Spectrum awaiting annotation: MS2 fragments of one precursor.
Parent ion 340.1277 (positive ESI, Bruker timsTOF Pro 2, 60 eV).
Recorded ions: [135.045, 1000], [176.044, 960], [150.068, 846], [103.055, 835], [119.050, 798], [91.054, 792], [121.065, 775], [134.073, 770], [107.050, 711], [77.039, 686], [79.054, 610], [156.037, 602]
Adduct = [M+H]+
Precursor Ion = C16H17F3N3O2+
Formula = C16H16F3N3O2
Rdbe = 9
Groups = methoxy; aniline nitrogen; benzene ring; pyrimidine; trifluoromethyl
Smiles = COc1cc2c(cc1OC)CN(c1nccc(C(F)(F)F)n1)CC2
